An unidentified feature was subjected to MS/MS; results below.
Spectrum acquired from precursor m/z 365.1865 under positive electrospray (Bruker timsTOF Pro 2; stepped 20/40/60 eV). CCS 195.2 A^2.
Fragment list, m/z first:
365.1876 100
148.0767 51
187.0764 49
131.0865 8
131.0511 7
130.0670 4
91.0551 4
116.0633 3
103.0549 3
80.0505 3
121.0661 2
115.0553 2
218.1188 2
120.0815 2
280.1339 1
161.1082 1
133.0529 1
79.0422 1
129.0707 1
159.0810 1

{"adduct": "[M+H]+", "formula": "C22H24N2O3", "smiles": "Cc1ccc(C)c2c(C)c(C(=O)N(C)C3CCOC3c3cccnc3)oc12", "name": "N,3,4,7-tetramethyl-N-[(2R,3S)-2-(pyridin-3-yl)oxolan-3-yl]-1-benzofuran-2-carboxamide"}
